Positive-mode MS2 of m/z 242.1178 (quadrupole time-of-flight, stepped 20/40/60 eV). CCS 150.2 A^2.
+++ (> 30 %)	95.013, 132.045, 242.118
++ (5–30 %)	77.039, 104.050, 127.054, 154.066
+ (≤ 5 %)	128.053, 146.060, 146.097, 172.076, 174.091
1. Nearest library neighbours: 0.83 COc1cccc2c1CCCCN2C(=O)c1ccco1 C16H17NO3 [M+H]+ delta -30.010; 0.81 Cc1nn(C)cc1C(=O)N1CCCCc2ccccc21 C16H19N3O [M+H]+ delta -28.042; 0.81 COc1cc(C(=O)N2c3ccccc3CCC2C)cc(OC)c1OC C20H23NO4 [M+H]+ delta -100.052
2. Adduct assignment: [M+H]+
3. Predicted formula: C15H15NO2
4. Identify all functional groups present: amide, benzene ring, furan
5. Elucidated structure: c1(C(=O)N2CCCCc3ccccc32)ccco1
